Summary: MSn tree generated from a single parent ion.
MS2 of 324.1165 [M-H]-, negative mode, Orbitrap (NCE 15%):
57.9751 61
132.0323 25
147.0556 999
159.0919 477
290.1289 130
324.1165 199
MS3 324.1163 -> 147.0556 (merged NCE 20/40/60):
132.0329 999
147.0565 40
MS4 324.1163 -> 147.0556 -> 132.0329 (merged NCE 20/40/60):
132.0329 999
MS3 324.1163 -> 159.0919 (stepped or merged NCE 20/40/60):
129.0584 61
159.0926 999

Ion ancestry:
C18H18N3OS- -(C8H7NOS)-> C10H11N2-
Formula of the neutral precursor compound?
C18H19N3OS
Putative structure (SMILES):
N(CCc1c[nH]c2ccccc12)C(=S)Nc1ccc(OC)cc1
